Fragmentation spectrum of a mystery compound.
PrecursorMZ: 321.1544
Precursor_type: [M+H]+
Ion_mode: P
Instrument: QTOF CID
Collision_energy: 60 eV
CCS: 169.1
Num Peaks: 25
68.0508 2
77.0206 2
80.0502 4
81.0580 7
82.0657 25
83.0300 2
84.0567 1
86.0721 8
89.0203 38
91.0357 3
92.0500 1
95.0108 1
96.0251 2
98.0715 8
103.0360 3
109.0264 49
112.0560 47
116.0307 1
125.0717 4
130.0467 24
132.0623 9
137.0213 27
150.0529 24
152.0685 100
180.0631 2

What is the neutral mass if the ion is [M+H]+? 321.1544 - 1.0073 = 320.1471 Da.
Mass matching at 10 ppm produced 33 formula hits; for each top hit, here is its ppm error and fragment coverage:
C13H19F3N4O2 +3.5 ppm, 100%
C16H18F2N4O +7.0 ppm, 100%
C12H21FN4O5 -7.7 ppm, 93%
C18H19F3N2 -9.1 ppm, 95%
Both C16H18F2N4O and C13H19F3N4O2 rationalize the MS/MS pattern to the same extent, and the correct formula is C13H19F3N4O2 (+3.5 ppm, RDBE 5).
Major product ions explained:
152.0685 C6H9F3N+, loss of C7H11N3O2
150.0529 C6H7F3N+, loss of C7H13N3O2
137.0213 C5H4F3O+, loss of C8H16N4O
132.0623 C6H8F2N+, loss of C7H12FN3O2
130.0467 C6H6F2N+, loss of C7H14FN3O2
112.0560 C6H7FN+, loss of C7H13F2N3O2
109.0264 C4H4F3+, loss of C9H16N4O2
89.0203 C4H3F2+, loss of C9H17FN4O2
82.0657 C5H8N+, loss of C8H12F3N3O2
Candidate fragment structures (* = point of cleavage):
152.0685 *C1CN(C)CC1C(F)(F)F
150.0529 *C1CN(C)CC1C(F)(F)F
82.0657 *C1CN(C)CC1*
On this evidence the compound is (3S,4S)-N-[2-(5-ethyl-1,2,4-oxadiazol-3-yl)ethyl]-1-methyl-4-(trifluoromethyl)pyrrolidine-3-carboxamide (C13H19F3N4O2), SMILES CCc1nc(CCNC(=O)C2CN(C)CC2C(F)(F)F)no1.
